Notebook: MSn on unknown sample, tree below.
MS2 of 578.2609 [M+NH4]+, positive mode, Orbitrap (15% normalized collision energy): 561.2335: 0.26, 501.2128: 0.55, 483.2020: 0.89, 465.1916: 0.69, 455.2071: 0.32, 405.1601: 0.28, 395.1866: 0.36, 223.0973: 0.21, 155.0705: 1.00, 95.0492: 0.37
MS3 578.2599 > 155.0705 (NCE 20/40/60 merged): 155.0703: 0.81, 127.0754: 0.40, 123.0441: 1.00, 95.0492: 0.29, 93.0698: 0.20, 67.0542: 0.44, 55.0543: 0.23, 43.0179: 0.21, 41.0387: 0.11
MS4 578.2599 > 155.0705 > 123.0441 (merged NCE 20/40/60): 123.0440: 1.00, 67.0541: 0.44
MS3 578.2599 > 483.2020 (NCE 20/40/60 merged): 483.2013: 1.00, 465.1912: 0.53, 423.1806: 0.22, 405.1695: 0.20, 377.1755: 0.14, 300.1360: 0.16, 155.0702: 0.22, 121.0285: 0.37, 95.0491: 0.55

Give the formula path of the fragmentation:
C29H40NO11+ -(C21H29NO8)-> C8H11O3+ -(CH4O)-> C7H7O2+
C29H40NO11+ -(C2H9NO3)-> C27H31O8+
Neutral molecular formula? C29H36O11
Class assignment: Lipids and lipid-like molecules > Prenol lipids > Triterpenoids
Translate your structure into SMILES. C12CCC3(C)C(c4ccoc4)OC(=O)CC3C13OC3C1(O)C(=O)C2(C)C(C(O)C(=O)OC)C(C)(C)C1OC(C)=O
